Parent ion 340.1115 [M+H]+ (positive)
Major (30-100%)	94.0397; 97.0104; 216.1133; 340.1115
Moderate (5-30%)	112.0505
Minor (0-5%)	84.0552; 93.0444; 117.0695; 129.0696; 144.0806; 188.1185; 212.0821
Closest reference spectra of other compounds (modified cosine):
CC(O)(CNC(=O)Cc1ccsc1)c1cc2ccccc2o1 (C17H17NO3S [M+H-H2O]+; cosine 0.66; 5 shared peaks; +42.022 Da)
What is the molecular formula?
C18H17N3O2S
Inferred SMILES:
O=C(Cc1ccsc1)N1CC(c2ccccc2)C(c2ncon2)C1
Instrument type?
Orbitrap ID-X
Which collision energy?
NCE 20/30/60 merged
